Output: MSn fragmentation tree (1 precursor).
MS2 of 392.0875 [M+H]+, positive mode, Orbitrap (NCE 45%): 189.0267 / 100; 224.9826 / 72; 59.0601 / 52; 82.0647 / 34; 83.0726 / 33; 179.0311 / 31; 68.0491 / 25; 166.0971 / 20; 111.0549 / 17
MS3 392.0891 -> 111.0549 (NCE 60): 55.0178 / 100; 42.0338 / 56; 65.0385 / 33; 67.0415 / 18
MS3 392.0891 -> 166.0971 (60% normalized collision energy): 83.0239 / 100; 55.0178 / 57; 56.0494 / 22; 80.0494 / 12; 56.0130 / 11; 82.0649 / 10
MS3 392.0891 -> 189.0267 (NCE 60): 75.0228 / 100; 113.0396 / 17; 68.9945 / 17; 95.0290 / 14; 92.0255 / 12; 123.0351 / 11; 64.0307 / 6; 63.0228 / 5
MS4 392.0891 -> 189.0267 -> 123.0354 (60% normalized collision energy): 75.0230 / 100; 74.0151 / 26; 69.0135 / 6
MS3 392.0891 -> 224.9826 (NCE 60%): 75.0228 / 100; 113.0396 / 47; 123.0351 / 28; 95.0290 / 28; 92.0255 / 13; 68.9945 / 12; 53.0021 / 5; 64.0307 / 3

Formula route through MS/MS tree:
C15H17F3N3O4S+ -(C10H10F3NO3S)-> C5H7N2O+
C15H17F3N3O4S+ -(C7H5F3O3S)-> C8H12N3O+
C15H17F3N3O4S+ -(C8H13N3O)-> C7H4F3O3S+
Q: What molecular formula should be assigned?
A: C15H16F3N3O4S
Q: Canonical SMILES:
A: Cc1noc(C2CCCN(S(=O)(=O)c3ccc(OC(F)(F)F)cc3)C2)n1
